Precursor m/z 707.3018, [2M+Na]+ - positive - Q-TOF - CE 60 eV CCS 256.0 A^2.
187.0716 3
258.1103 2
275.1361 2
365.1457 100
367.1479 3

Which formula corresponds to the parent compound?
C17H21F3N2O2
Report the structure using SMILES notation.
CC(C)(C(=O)NCCNC(=O)C1CC1)c1cccc(C(F)(F)F)c1
